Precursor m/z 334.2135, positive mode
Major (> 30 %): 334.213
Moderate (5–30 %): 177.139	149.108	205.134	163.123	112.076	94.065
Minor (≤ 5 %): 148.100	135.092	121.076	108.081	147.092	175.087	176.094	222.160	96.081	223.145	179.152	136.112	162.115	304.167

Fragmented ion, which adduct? [M+H]+. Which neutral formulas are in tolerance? C11H27N9OS (+0.9 ppm), C18H27N3O3 (+2.9 ppm), C16H24FN7 (-4.5 ppm), C23H27NO (-9.1 ppm); 18 CHNOPSFCl formulas within 10 ppm. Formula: C18H27N3O3. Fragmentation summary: 205.134 C12H17N2O+; 177.139 C11H17N2+; 163.123 C10H15N2+; 149.108 C9H13N2+; 148.100 C9H12N2+; 135.092 C8H11N2+; 112.076 C6H10NO+; 94.065 C6H8N+. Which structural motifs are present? carboxylic acid, amide, pyrimidine. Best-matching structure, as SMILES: CCC(C)c1nc(C)c(CC(=O)NC2CCC(C(=O)O)C2)c(C)n1. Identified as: rac-(1R,3S)-3-{2-[2-(butan-2-yl)-4,6-dimethylpyrimidin-5-yl]acetamido}cyclopentane-1-carboxylic acid. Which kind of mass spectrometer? Bruker timsTOF Pro 2. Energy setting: 20/40/60 eV combined. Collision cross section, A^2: 188.5.
